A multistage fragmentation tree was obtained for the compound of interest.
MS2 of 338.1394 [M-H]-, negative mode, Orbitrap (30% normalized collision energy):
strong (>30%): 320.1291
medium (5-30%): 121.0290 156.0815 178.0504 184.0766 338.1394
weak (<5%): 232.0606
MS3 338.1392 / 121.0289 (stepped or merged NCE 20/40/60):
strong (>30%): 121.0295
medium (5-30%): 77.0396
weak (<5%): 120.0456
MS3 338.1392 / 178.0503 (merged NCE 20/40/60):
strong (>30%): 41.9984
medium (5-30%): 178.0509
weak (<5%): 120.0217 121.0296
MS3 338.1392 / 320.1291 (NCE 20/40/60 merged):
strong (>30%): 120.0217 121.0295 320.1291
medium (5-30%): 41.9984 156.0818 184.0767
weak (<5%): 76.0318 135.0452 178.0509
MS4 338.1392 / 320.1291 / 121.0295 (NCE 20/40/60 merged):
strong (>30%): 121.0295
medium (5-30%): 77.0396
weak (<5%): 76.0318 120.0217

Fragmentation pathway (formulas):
C20H20NO4-, minus C13H15NO2 gives C7H5O2-
C20H20NO4-, minus C11H12O gives C9H8NO3-
C20H20NO4-, minus H2O gives C20H18NO3-, minus C13H13NO gives C7H5O2-
Question: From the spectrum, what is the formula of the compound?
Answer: C20H21NO4
Question: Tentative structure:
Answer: COC(=O)c1ccc(C(=O)NCC2(O)CCc3ccccc3C2)cc1
